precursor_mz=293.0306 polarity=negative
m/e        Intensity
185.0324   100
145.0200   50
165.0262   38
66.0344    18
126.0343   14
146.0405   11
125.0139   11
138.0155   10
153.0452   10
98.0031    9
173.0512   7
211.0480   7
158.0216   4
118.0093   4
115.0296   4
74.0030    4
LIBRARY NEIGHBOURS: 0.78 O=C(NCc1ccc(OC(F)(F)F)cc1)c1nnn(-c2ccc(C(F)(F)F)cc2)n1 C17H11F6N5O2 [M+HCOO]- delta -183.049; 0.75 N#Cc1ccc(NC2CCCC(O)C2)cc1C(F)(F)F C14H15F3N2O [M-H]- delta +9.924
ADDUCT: [M-H]-
NEUTRAL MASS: 294.0383
CANDIDATE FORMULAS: C16H13Cl2F (+0.1 ppm), C15H7FN4S (+1.1 ppm), C11H10ClF3N2O2 (-1.4 ppm); 29 CHNOPSFCl formulas within 5 ppm
FORMULA: C11H10ClF3N2O2
SMILES: O=C(O)C1CCCN1c1ncc(C(F)(F)F)cc1Cl
NAME: 1-[3-chloro-5-(trifluoromethyl)pyridin-2-yl]-pyrrolidine-2-carboxylic acid
INSTRUMENT: Orbitrap ID-X
COLLISION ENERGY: 60% (normalized)
